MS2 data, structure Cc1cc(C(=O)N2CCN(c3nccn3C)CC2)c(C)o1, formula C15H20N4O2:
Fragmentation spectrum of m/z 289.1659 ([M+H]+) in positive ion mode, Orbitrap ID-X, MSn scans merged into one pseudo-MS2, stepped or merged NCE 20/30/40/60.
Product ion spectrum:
w up to 5%: 67.054 [C5H7+], 95.049 [C6H7O+], 124.087 [C6H10N3+]. m 5 to 30%: 53.038 [C4H5+], 81.033 [C5H5O+], 167.129 [C8H15N4+], 193.108 [C9H13N4O+]. s over 30%: 43.018, 123.044 [C7H7O2+], 289.166 [C15H21N4O2+].
